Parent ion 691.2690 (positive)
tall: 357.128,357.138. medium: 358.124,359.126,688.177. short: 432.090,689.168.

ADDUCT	[2M+Na]+
FORMULA	C17H17F3N4
INSTRUMENT	Bruker timsTOF Pro 2
COLLISION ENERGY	20 eV
CCS	241.1
